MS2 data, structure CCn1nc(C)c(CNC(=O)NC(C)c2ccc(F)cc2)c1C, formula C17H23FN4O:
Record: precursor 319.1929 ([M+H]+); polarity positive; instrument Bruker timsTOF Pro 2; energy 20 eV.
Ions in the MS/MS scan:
mz,intensity,formula
125.1078,60,C7H13N2+
137.1081,91,
180.1141,17,C9H14N3O+
319.1934,100,C17H24FN4O+
